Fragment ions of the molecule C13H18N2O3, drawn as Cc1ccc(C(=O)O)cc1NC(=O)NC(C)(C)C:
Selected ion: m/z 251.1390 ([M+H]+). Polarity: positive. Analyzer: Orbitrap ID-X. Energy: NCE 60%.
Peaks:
strong (>30%): 93.0569 [C6H7N+] 104.0491 [C7H6N+] 160.0388 [C9H6NO2+]
medium (5-30%): 57.0696 [C4H9+] 79.0538 [C6H7+] 91.0538 [C7H7+] 95.0488 [C6H7O+] 106.0647 [C7H8N+] 107.0487 [C7H7O+] 108.0804 [C7H10N+] 122.0597 [C7H8NO+] 132.0440 [C8H6NO+] 134.0597 [C8H8NO+] 135.0438 [C8H7O2+] 149.0706 [C8H9N2O+] 150.0545 [C8H8NO2+]
weak (<5%): 77.0383 [C6H5+] 124.0752 [C7H10NO+] 152.0702 [C8H10NO2+] 177.0657 [C9H9N2O2+]
